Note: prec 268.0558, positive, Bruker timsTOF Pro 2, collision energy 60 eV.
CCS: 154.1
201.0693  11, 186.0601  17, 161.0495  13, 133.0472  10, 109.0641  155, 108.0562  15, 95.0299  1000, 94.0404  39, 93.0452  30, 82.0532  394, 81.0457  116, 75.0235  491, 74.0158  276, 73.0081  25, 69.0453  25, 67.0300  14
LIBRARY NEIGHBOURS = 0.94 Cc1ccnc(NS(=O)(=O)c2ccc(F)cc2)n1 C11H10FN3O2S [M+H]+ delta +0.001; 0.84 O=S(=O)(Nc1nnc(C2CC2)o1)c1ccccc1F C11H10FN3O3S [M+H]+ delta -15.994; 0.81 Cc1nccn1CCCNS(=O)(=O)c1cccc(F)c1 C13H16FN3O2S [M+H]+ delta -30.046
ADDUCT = [M+H]+
FORMULA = C11H10FN3O2S
FRAGMENTS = 95.0299 C6H4F+; 94.0404 C4H4N3+; 75.0235 C6H3+
SMILES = Cc1ccnc(NS(=O)(=O)c2cccc(F)c2)n1
